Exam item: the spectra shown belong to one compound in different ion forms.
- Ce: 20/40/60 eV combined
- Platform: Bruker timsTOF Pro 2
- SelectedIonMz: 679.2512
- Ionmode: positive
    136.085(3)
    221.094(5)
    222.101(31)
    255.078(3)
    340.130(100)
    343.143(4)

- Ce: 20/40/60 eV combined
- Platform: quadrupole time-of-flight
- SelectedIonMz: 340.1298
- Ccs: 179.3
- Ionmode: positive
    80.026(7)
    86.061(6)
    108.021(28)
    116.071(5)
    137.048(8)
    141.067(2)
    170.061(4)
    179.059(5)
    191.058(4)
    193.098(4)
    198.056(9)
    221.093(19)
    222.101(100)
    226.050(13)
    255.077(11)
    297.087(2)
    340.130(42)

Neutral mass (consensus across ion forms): 339.1220 from 679.2512 as [2M+H]+; 339.1225 from 340.1298 as [M+H]+
1. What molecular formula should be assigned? C18H17N3O4
2. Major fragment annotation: from the [2M+H]+ precursor, 340.130 C18H18N3O4+, 255.078 C14H11N2O3+
3. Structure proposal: CNC(=O)C1CN(C(=O)c2ccc(COc3ccccc3C#N)o2)C1
